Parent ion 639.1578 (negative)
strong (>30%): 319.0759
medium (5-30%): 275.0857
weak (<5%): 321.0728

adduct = [2M-H]-
formula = C15H16N2O4S
precursor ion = C30H31N4O8S2-
smiles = COc1cc(C(=O)NCCc2nc(C(=O)O)cs2)ccc1C
instrument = Bruker timsTOF Pro 2
collision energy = 20 eV
ccs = 241.3
